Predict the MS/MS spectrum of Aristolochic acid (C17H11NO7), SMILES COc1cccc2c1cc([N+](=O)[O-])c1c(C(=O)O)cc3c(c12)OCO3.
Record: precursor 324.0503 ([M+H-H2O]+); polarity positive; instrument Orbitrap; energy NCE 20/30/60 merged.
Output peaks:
s, 30-100%:
324.0496 [C17H10NO6+] 280.0603 [C16H10NO4+] 265.0363 [C15H7NO4+] 237.0415 [C14H7NO3+] 151.0413
m, 5-30%:
179.0363 164.0492 153.0570
